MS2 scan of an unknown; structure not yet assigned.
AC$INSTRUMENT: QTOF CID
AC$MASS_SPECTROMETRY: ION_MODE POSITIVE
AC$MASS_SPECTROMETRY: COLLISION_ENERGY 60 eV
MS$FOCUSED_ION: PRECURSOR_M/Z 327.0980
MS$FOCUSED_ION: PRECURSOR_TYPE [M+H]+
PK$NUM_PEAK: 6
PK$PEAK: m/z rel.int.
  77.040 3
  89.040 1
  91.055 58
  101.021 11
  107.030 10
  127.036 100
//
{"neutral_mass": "326.0901", "precursor_ion": "C15H17F2N2O2S+", "fragments": "127.036 C7H5F2+", "formula": "C15H16F2N2O2S", "rdbe": "8", "groups": "secondary amine; sulfonamide; benzene ring; aryl fluoride", "smiles": "CNS(=O)(=O)c1cccc(CNCc2c(F)cccc2F)c1", "name": "3-({[(2,6-difluorophenyl)methyl]amino}methyl)-N-methylbenzene-1-sulfonamide"}
